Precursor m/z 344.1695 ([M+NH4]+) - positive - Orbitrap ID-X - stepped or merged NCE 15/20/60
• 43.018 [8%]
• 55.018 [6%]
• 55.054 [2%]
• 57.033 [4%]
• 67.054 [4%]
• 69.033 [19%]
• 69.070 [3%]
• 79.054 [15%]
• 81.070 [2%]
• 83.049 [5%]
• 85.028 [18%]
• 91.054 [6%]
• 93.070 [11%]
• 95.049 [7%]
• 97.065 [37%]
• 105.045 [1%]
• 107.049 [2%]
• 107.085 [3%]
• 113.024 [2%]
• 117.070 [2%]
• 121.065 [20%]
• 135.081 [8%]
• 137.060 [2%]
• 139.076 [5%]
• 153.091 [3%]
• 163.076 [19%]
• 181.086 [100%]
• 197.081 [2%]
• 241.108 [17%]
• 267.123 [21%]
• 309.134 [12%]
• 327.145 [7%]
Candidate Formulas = C13H14N10O (+1.4 ppm), C9H19FN6O6 (+2.0 ppm), C16H22O7 (-2.7 ppm), C14H21F3O5 (+4.8 ppm); 27 CHNOPSFCl formulas within 5 ppm
Formula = C16H22O7
Fragments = 267.123 C14H19O5+; 181.086 C10H13O3+; 69.033 C4H5O+
Smiles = CC=CC(=O)OC1C=CC(O)C(OC(C)=O)CCC(=O)OC1C
